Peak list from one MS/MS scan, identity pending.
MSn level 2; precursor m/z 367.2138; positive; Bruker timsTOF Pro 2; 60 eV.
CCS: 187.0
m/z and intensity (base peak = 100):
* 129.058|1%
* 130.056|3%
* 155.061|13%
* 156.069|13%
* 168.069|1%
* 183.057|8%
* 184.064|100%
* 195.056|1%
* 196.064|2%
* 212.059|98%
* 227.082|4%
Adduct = [M+H]+
Formula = C21H26N4O2
Smiles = COc1ccccc1Nc1ncccc1C(=O)N1CCCN(C2CC2)CC1
